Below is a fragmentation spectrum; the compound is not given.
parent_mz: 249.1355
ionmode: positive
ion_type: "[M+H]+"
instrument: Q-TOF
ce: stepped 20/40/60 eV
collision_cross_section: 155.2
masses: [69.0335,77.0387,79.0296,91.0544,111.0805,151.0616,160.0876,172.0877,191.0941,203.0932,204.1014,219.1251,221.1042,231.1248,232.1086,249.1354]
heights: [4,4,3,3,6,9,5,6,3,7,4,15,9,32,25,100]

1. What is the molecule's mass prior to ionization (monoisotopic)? 248.1273
2. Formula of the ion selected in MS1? C12H17N4O2+
3. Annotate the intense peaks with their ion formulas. 232.1086 C12H14N3O2+; 231.1248 C12H15N4O+; 221.1042 C10H13N4O2+; 219.1251 C11H15N4O+; 151.0616 C6H7N4O+
4. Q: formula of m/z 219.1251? C11H15N4O+
5. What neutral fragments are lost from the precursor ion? H3N (ammonia) to 232.1086, H2O (water) to 231.1248, C2H4 (ethylene) to 221.1042, CH2O (formaldehyde) to 219.1251
6. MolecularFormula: C12H16N4O2
7. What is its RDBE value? 7
8. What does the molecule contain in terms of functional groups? amide; aniline nitrogen; piperidine
9. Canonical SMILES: NC(=O)c1ccc(N2CCCC3OCCC32)nn1
10. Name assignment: 6-[(3aR,7aR)-octahydrofuro[3,2-b]pyridin-4-yl]pyridazine-3-carboxamide
